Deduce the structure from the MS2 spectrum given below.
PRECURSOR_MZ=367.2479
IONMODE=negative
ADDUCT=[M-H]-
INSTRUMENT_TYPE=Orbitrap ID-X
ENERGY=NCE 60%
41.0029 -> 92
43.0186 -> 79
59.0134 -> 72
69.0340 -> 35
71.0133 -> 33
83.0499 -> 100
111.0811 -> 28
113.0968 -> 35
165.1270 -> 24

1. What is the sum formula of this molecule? C21H36O5
2. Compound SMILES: CCCCCC(C)(O)C=CC1C(O)CC(O)C1CC=CCCCC(=O)O
3. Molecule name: Carboprost
